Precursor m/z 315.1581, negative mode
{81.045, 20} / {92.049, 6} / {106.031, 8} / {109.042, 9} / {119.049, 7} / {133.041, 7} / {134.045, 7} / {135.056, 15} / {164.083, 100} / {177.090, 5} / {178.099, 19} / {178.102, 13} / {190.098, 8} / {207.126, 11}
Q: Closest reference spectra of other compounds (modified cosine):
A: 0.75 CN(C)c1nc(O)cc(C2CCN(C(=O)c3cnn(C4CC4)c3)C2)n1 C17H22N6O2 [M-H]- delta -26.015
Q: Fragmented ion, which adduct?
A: [M-H]-
Q: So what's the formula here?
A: C15H20N6O2
Q: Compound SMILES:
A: c1c(O)nc(N(C)C)nc1C1CCN(C(=O)c2cncn2C)C1
Q: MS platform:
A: Bruker timsTOF Pro 2
Q: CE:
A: 60 eV
Q: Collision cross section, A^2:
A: 177.8
